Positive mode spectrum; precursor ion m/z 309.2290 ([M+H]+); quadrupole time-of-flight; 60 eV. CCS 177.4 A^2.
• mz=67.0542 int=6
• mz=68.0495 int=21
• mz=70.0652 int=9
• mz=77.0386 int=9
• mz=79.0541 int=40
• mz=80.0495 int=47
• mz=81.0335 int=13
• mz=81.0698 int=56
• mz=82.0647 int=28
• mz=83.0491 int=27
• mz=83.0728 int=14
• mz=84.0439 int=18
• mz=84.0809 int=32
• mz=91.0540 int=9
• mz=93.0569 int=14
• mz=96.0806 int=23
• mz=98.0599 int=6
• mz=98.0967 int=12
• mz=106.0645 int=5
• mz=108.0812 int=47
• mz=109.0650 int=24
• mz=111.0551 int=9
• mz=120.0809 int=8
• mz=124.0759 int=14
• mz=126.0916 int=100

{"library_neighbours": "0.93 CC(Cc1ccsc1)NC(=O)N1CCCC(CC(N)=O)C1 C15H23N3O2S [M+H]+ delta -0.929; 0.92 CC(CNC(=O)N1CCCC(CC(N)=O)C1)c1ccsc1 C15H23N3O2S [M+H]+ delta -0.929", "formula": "C16H28N4O2", "fragments": "126.0916 C7H12NO+, 108.0812 C7H10N+, 84.0809 C5H10N+, 83.0491 C5H7O+, 82.0647 C5H8N+, 81.0698 C6H9+, 80.0495 C5H6N+, 79.0541 C6H7+", "smiles": "CC(C)CNC(=O)N1CCCC(CC(=O)NCC(C)C#N)C1"}
